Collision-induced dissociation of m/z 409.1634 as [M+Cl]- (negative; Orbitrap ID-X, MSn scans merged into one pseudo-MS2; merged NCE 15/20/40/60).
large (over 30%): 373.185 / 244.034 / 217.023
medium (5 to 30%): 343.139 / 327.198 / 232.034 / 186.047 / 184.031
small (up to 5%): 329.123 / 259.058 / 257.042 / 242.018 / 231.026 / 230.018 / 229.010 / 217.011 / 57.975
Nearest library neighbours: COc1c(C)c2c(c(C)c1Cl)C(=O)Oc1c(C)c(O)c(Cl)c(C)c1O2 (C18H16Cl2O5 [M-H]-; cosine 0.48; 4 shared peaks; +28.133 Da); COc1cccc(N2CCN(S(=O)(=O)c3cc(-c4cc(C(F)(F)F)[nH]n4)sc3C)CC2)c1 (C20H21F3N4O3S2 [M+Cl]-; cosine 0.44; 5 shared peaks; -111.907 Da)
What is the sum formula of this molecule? C20H27FN4S
Which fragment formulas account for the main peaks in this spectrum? 373.185 C20H26FN4S-; 327.198 C19H24FN4-; 186.047 C10H5FN3-; 184.031 C10H3FN3-
What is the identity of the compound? 4-))4-(Diethylamino)-1-methylbutyl(amino-6-fluoro-2-(methylsulfanyl)-3-quinolinecarbonitrile
Which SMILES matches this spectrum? CCN(CC)CCCC(C)Nc1c(C#N)c(SC)nc2ccc(F)cc12
